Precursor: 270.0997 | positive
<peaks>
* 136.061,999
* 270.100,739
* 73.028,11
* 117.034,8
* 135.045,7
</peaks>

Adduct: [M+H]+
Formula: C10H12FN5O3
Fragments: 136.061 C5H6N5+
Smiles: Nc1ncnc2c1ncn2C1OC(CO)C(O)C1F
Instrument: Orbitrap ID-X
Collision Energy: NCE 20
